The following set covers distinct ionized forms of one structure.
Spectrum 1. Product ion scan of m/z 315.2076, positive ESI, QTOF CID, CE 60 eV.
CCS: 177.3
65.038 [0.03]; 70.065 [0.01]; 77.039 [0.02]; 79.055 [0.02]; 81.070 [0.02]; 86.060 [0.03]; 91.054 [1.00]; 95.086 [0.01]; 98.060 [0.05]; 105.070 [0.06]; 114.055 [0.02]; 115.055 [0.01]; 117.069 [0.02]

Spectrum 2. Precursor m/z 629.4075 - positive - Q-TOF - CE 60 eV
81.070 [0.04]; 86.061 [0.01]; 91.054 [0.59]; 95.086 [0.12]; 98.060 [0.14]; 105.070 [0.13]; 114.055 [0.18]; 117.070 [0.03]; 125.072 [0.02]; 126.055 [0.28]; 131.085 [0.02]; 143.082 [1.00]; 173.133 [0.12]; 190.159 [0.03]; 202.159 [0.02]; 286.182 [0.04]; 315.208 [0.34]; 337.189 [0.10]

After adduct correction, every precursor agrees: 314.2003 from 315.2076 as [M+H]+, 314.2001 from 629.4075 as [2M+H]+.
Suggest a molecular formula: C19H26N2O2
Determine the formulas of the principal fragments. from the [2M+H]+ precursor, 315.208 C19H27N2O2+, 143.082 C6H11N2O2+, 126.055 C6H8NO2+, 114.055 C5H8NO2+, 91.054 C7H7+
Enter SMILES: O=C1CCC(C(=O)NC2CCCCC2Cc2ccccc2)CN1
